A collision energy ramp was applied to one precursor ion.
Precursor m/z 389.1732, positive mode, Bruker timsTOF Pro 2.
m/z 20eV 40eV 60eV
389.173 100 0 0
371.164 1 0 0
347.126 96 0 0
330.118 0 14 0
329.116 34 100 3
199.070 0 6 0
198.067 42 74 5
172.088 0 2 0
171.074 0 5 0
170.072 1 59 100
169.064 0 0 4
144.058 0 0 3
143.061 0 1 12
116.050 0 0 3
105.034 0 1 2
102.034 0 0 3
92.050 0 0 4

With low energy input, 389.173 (C21H21N6O2+) is the prominent product ion; with high energy input, 170.072 (C10H8N3+) is.
adduct	[M+H]+
formula	C21H20N6O2
smiles	CC(C)n1nc(-c2ccco2)cc1NC(=O)c1cccc(Nc2ncccn2)c1
